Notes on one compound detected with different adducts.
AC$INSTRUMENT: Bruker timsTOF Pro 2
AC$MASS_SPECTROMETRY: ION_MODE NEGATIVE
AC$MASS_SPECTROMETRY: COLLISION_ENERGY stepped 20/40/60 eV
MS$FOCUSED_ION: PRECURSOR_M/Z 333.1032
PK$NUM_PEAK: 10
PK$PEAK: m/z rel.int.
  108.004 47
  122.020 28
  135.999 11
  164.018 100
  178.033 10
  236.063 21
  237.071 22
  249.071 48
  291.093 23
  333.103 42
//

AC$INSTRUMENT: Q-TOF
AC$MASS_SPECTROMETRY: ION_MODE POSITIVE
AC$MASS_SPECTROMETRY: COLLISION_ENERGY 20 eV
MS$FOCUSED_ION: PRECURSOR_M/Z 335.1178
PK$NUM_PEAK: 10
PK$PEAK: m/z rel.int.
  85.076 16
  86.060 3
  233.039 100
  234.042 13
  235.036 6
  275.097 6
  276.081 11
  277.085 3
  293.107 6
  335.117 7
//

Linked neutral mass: 334.1105 from 333.1032 as [M-H]-, 334.1105 from 335.1178 as [M+H]+
1. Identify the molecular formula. C15H18N4O3S
2. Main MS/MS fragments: from the [M-H]- precursor, 291.093 C13H15N4O2S-, 249.071 C12H13N2O2S-, 164.018 C8H6NOS-, 122.020 C7H6S-, 108.004 C6H4S-
3. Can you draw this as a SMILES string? CC(=O)NCCNC(=O)c1ccc(SCc2nc(C)no2)cc1
